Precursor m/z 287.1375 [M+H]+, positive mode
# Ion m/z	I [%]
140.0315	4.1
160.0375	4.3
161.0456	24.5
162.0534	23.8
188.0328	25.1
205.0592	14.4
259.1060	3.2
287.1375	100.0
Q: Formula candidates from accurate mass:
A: C11H19ClN6O (-2.3 ppm), C8H22N4O5S (-3.0 ppm), C14H17F3N2O (+3.2 ppm); 30 CHNOPSFCl formulas within 10 ppm
Q: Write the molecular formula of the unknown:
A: C14H17F3N2O
Q: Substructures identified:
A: amide, pyridine, trifluoromethyl
Q: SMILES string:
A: CCC1(NC(=O)Cc2cnccc2C(F)(F)F)CCC1
Q: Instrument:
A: Bruker timsTOF Pro 2
Q: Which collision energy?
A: stepped 20/40/60 eV
Q: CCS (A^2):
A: 167.3
